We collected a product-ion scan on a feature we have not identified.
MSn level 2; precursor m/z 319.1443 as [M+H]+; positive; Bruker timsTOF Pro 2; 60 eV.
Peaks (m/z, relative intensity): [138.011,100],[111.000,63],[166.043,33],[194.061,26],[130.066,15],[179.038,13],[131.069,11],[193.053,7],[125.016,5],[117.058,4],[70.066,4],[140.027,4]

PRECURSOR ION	C15H20ClN6+
FRAGMENTS	194.061 C10H11ClN2+; 166.043 C9H9ClN+; 138.011 C7H5ClN+; 130.066 C9H8N+; 111.000 C6H4Cl+
DIAGNOSTIC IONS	125.016 = chlorobenzyl
FORMULA	C15H19ClN6
GROUPS	tertiary amine; aniline nitrogen; benzene ring; piperazine; aryl chloride
SMILES	Clc1cccc(N2CCN(Cc3nnnn3C3CC3)CC2)c1
